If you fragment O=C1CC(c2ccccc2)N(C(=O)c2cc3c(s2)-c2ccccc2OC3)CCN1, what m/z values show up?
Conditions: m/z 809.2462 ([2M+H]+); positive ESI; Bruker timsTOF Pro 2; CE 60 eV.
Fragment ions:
STRONG [> 30 %]: m/z 215.0166, 131.0496
MEDIUM [5–30 %]: m/z 173.1078, 258.0582, 257.0749
WEAK [≤ 5 %]: m/z 275.0852, 217.0981
Collision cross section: 267.0
